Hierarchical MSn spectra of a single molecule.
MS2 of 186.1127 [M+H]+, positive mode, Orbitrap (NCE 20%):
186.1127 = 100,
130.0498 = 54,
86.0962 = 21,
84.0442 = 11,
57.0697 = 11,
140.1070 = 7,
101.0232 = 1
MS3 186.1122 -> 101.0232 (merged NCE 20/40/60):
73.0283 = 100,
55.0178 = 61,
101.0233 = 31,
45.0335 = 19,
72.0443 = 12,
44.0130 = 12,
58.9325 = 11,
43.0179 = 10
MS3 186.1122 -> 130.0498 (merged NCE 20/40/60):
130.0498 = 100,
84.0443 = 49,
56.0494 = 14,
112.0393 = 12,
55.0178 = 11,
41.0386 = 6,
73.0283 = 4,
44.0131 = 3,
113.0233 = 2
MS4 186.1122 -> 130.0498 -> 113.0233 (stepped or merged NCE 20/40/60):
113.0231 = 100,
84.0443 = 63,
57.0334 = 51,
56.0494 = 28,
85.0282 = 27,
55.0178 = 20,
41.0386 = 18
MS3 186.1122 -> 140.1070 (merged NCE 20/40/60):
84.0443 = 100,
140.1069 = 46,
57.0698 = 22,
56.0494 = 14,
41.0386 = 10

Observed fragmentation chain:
C9H16NO3+ -(C5H11N)-> C4H5O3+
C9H16NO3+ -(C4H8)-> C5H8NO3+ -(H3N)-> C5H5O3+
C9H16NO3+ -(CH2O2)-> C8H14NO+
Write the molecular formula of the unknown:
C9H15NO3
SMILES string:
CC(C)CN1CC(C(=O)O)CC1=O
